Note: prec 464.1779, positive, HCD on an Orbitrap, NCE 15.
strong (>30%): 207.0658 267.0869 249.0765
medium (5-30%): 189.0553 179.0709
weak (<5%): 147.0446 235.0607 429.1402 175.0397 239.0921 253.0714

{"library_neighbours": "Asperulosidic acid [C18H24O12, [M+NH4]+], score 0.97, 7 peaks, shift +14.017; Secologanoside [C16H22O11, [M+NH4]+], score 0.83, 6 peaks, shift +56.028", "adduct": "[M+NH4]+", "formula": "C19H26O12", "fragments": "267.0869 C13H15O6+; 249.0765 C13H13O5+; 207.0658 C11H11O4+", "class": "Prenol lipids / Terpene glycosides", "smiles": "COC(=O)C1=COC(OC2OC(CO)C(O)C(O)C2O)C2C(COC(C)=O)=CC(O)C12", "name": "Daphylloside"}
